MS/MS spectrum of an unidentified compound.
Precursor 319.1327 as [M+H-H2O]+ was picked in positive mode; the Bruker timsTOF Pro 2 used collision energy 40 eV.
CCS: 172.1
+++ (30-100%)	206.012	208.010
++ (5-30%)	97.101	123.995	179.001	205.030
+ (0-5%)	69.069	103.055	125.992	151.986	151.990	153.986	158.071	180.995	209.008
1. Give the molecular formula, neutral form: C16H21ClN4O2
2. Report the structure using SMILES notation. CCC(NC(=O)c1cc(Cl)ccc1-n1cncn1)C(O)C(C)C
